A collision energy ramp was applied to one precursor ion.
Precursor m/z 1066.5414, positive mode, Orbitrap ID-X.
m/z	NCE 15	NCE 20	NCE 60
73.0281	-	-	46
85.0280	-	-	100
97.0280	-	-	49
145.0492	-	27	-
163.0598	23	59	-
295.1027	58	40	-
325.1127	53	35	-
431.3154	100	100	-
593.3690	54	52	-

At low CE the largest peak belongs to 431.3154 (C27H43O4+); by high CE, 85.0280 (C4H5O2+) is largest.
Precursor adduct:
[M+NH4]+
Label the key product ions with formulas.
593.3690 C33H53O9+, 431.3154 C27H43O4+, 325.1127 C12H21O10+, 163.0598 C6H11O5+, 145.0492 C6H9O4+, 97.0280 C5H5O2+, 85.0280 C4H5O2+, 73.0281 C3H5O2+
Which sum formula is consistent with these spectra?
C50H80O23
Based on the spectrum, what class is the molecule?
Lipids and lipid-like molecules / Steroids and steroid derivatives
Biosynthetic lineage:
Terpenoids / Steroids
Enter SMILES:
CC1CCC2(OC1)OC1CC3C4CCC5CC(OC6OC(CO)C(OC7OC(CO)C(O)C(OC8OCC(O)C(O)C8O)C7OC7OC(CO)C(O)C(O)C7O)C(O)C6O)CCC5(C)C4CC(=O)C3(C)C1C2C
Name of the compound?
Terrestrosin D
